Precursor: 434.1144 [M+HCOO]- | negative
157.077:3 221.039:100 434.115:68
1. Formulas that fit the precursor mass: C17H19N5O4S (+1.1 ppm), C13H27NO8S2 (-4.1 ppm), C19H23ClF3NS (-7.7 ppm); 131 CHNOPSFCl formulas within 10 ppm
2. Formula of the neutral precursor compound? C17H19N5O4S
3. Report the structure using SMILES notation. Cc1noc(C2CC(O)CN2S(=O)(=O)c2cnn(Cc3ccccc3)c2)n1
4. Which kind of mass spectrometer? Bruker timsTOF Pro 2
5. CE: 20 eV
6. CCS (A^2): 198.7
